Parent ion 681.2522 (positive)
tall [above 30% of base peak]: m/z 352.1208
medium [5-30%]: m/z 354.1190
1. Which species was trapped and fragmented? [2M+Na]+
2. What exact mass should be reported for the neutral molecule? 329.1310
3. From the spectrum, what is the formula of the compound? C16H19N5OS
4. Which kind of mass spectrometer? Bruker timsTOF Pro 2
5. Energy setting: 20 eV
6. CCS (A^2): 252.1
